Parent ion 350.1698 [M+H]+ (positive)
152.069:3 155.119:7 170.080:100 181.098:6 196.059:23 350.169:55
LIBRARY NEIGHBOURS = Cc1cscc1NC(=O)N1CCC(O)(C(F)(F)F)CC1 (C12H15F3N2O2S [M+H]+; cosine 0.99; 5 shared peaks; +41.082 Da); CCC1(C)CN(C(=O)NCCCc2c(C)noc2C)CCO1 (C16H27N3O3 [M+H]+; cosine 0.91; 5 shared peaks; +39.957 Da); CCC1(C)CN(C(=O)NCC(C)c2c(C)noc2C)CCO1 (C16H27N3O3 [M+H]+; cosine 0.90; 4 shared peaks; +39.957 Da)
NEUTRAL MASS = 349.1613
CANDIDATE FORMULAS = C14H27ClF3NO3 (-1.8 ppm), C15H22F3N3O3 (+3.4 ppm), C23H21F2N (-4.8 ppm), C10H20F5N7O (-6.9 ppm); 51 CHNOPSFCl formulas within 10 ppm
FORMULA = C15H22F3N3O3
PRECURSOR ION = C15H23F3N3O3+
GROUPS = alcohol, urea, piperidine, trifluoromethyl
SMILES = Cc1noc(C)c1CCCNC(=O)N1CCC(O)(C(F)(F)F)CC1
INSTRUMENT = Bruker timsTOF Pro 2
COLLISION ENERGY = 20 eV
CCS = 174.6
